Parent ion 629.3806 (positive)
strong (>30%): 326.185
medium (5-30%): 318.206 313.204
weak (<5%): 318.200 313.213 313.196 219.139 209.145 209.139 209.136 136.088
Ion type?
[2M+Na]+
Neutral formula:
C17H25N3O2
Deduced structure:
CC(NCC1CN(C)CCO1)C(=O)N1CCc2ccccc21
Which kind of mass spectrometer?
Bruker timsTOF Pro 2
CE:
40 eV
CCS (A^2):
252.7
